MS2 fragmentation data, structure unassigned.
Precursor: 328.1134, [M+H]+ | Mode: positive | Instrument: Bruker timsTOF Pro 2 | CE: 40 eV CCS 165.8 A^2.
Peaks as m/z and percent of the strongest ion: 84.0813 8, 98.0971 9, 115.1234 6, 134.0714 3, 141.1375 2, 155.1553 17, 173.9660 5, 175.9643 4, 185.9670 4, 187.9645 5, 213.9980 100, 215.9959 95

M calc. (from [M+H]+): 328.1134 - 1.0073 = 327.1061 Da
Elemental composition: C13H22BrN5, +0.8 ppm, RDBE 5.
Interpretation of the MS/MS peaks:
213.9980 C7H9BrN3+, loss of C6H14N2
185.9670 C5H5BrN3+, loss of C8H18N2
173.9660 C4H5BrN3+, loss of C9H18N2
155.1553 C9H19N2+, loss of C4H4BrN3
115.1234 C6H15N2+, loss of C7H8BrN3
98.0971 C6H12N+, loss of C7H11BrN4
84.0813 C5H10N+, loss of C8H13BrN4
Substructures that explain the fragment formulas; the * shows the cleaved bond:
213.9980 *C(C)CNc1ncncc1Br
185.9670 *CNc1ncncc1Br
173.9660 *Nc1ncncc1Br
155.1553 *CC(C)N1CCN(CC)CC1
Our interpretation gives 5-bromo-N-[2-(4-ethylpiperazin-1-yl)propyl]pyrimidin-4-amine (C13H22BrN5): N(CC(C)N1CCN(CC)CC1)c1ncncc1Br
